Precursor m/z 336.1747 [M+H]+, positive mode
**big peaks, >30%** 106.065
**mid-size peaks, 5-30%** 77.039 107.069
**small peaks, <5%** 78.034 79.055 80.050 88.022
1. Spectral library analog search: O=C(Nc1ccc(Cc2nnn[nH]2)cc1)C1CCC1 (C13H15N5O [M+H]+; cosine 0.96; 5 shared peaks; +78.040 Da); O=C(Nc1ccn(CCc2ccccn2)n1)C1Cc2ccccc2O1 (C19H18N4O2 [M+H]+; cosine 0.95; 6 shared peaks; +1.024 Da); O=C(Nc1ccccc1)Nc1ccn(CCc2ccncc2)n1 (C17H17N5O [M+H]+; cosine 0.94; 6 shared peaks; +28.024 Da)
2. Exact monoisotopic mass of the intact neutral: 335.1667
3. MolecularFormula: C17H25N3O2S
4. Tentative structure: CN(CCc1ccncc1)C(=O)C1CSCN1C(=O)C(C)(C)C
5. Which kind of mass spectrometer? Bruker timsTOF Pro 2
6. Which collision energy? 60 eV
7. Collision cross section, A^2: 174.9
